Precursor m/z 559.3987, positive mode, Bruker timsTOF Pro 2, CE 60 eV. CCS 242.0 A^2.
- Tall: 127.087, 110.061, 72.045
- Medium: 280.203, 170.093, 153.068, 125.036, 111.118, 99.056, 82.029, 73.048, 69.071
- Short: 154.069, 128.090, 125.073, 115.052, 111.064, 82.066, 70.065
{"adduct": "[2M+H]+", "formula": "C15H25N3O2", "smiles": "CCc1cc(CNC(=O)NC(C)C2CCCCC2)on1", "name": "1-(1-cyclohexylethyl)-3-[(3-ethyl-1,2-oxazol-5-yl)methyl]urea"}
